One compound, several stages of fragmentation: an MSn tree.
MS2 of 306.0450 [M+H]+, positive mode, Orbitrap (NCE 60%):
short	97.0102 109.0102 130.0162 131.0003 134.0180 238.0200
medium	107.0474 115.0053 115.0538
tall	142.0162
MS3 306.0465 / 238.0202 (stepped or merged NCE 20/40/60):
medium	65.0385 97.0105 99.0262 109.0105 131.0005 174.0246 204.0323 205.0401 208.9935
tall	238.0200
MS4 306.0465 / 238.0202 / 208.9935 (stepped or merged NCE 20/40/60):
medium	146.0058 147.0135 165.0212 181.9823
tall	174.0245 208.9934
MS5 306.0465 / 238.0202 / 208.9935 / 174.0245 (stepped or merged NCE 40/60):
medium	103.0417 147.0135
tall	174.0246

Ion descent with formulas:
C14H13ClN3OS+, minus C4H4O gives C10H9ClN3S+, minus CH3N gives C9H6ClN2S+, minus Cl gives C9H6N2S+
FORMULA	C14H12ClN3OS
SMILES	c1(NCC(c2ccsc2)c2ccco2)ncc(Cl)cn1
